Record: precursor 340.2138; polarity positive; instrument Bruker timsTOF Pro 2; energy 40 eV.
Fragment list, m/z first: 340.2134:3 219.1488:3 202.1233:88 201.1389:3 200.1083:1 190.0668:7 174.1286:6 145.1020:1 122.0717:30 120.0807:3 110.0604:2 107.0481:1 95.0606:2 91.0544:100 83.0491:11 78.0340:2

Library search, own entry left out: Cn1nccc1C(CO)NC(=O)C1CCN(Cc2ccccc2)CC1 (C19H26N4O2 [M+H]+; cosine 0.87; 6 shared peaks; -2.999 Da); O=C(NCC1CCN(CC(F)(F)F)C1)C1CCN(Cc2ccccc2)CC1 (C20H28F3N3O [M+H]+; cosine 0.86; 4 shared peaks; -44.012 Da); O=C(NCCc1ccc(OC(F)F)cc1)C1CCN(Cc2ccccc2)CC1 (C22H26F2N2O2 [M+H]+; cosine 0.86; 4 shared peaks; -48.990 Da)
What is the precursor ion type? [M+H]+
Which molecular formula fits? C19H25N5O
Write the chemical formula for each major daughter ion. 202.1233 C13H16NO+; 122.0717 C6H8N3+; 91.0544 C7H7+
Characteristic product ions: 91.0544 = benzyl/tropylium
Translate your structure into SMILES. CC1CN(Cc2ccccc2)CC1C(=O)NC1(c2nnc[nH]2)CCC1
